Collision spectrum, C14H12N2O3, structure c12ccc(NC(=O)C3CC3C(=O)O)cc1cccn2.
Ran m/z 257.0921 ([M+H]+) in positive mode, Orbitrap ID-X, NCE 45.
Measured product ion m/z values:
117.057/6
129.057/3
144.068/22
145.076/100
146.060/52
171.056/92
183.092/8
211.087/11
213.103/12
229.098/3
239.082/18
257.092/14
